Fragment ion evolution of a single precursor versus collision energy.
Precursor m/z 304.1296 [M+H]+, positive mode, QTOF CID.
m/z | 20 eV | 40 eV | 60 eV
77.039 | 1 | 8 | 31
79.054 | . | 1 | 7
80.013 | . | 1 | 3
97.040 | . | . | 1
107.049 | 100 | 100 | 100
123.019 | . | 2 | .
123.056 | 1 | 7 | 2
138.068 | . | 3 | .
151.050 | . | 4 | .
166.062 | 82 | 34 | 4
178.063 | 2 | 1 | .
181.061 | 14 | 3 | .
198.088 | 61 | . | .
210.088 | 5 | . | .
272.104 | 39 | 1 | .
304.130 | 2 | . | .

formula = C15H17N3O4
smiles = COCCn1nc(C(=O)NCc2ccc(O)cc2)ccc1=O
name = N-[(4-hydroxyphenyl)methyl]-1-(2-methoxyethyl)-6-oxo-1,6-dihydropyridazine-3-carboxamide
